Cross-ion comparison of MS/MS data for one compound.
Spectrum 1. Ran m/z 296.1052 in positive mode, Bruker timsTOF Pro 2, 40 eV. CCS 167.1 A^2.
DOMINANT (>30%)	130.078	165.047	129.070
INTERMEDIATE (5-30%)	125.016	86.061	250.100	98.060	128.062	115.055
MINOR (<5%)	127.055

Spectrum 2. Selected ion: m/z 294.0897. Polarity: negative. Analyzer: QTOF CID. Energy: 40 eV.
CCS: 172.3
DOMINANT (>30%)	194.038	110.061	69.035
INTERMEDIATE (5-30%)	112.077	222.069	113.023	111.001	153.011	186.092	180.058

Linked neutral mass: 295.0979 from 296.1052 as [M+H]+; 295.0970 from 294.0897 as [M-H]-
Molecular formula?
C15H18ClNO3
Which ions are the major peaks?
from the [M+H]+ precursor, 165.047 C10H10Cl+, 130.078 C10H10+, 129.070 C10H9+, 125.016 C7H6Cl+, 86.061 C4H8NO+
Proposed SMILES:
c1cc(Cl)cc(C2CCCN2C(=O)CCCC(=O)O)c1
